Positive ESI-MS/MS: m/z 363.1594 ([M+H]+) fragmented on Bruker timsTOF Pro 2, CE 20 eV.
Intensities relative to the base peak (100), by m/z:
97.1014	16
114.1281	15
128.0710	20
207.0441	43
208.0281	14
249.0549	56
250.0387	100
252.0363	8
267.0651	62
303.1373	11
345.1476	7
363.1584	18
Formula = C15H26N2O6S
Smiles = N1(C(=O)CS(=O)(=O)NC2CCC(C)CC2)CCOC(CC(=O)O)C1
Name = 2-(4-{2-[(4-methylcyclohexyl)sulfamoyl]acetyl}morpholin-2-yl)acetic acid
